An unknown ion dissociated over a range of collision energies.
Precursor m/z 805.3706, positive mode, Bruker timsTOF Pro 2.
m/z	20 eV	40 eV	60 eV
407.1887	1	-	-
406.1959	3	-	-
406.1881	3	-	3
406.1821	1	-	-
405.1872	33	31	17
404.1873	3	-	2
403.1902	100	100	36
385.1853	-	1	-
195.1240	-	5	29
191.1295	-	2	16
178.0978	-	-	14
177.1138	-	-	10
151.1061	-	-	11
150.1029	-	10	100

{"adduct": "[2M+H]+", "formula": "C21H27ClN4O2", "smiles": "Cn1ccc(N2CCCC(NCC3(c4ccc(Cl)cc4)CCOCC3)C2=O)n1"}
